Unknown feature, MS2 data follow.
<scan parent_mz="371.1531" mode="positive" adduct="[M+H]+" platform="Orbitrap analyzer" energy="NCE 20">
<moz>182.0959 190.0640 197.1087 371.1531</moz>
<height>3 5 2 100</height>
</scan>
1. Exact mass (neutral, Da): 370.1463
2. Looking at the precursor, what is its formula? C19H23N4O2S+
3. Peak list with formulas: 190.0640 C6H12N3O2S+
4. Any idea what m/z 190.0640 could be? C6H12N3O2S+
5. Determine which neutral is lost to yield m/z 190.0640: C13H11N
6. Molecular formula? C19H22N4O2S
7. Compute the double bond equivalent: 11
8. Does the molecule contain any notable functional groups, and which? sulfonamide, benzene ring, pyridine, pyrazole
9. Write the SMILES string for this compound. Cc1cnn(C)c1S(=O)(=O)N(C)C(C)c1cccc(-c2ccncc2)c1
